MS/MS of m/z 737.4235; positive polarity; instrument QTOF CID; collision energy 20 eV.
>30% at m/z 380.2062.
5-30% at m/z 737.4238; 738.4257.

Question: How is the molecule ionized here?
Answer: [2M+Na]+
Question: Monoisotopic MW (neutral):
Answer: 357.2165
Question: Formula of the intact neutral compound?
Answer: C19H27N5O2
Question: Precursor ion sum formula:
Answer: C38H54N10NaO4+
Question: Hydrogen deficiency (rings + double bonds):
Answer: 9
